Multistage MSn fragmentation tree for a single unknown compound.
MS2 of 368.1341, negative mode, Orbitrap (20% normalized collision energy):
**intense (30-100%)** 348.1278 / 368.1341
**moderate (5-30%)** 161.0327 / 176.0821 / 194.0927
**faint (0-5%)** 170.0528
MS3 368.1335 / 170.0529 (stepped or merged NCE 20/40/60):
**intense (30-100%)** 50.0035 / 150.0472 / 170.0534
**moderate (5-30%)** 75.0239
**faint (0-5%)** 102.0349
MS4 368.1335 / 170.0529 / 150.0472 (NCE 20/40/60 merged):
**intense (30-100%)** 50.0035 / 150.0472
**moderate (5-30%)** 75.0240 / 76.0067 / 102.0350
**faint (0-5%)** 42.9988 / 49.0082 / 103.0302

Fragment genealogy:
C16H17F3N5O2-, minus C9H11FN2O2 gives C7H6F2N3-, minus FH gives C7H5FN3-
Adduct: [M-H]-
Formula: C16H18F3N5O2
Smiles: CC1Cc2c(C(=O)N3CCc4[nH]nc(C(F)(F)F)c4C3)n[nH]c2C(C)O1
